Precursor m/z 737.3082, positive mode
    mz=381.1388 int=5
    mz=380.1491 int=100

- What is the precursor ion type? [2M+Na]+
- Empirical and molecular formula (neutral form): C21H19N5O
- Give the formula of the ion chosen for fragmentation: C42H38N10NaO2+
- Hydrogen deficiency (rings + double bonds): 15
- Instrument: Bruker timsTOF Pro 2
- Collision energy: 60 eV
- CCS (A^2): 262.5
